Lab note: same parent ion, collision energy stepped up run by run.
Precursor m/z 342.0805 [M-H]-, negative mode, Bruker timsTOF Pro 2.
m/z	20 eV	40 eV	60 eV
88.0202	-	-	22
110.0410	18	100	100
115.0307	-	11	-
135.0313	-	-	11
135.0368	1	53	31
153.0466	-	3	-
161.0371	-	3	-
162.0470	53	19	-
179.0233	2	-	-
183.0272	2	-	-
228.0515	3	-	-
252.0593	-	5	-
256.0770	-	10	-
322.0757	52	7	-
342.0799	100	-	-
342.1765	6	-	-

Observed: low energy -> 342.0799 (C16H10F2N5O2-) base peak; high energy -> 110.0410 (C6H5FN-) base peak.
Elemental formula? C16H11F2N5O2. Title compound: N-(4-carbamoyl-2-fluorophenyl)-2-(4-fluorophenyl)-2H-1,2,3-triazole-4-carboxamide. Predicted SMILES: NC(=O)c1ccc(NC(=O)c2cnn(-c3ccc(F)cc3)n2)c(F)c1.
